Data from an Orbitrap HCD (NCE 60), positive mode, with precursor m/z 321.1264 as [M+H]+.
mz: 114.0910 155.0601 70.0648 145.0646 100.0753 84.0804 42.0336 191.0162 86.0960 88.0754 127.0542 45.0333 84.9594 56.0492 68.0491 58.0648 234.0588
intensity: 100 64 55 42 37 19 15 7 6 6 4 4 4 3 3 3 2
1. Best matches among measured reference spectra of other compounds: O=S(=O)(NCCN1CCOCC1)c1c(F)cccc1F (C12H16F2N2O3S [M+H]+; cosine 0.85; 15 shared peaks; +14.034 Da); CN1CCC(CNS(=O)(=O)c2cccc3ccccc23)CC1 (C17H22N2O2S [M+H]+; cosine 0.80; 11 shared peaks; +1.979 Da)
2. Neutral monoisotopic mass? 320.1195
3. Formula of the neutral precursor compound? C16H20N2O3S
4. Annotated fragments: 114.0910 C6H12NO+, 100.0753 C5H10NO+, 84.0804 C5H10N+, 70.0648 C4H8N+, 42.0336 C2H4N+
5. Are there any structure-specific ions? 100.0753 = methylene-morpholinium
6. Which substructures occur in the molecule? tertiary amine; sulfonamide; benzene ring; morpholine
7. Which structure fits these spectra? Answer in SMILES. O=S(=O)(NCCN1CCOCC1)c1ccc2ccccc2c1
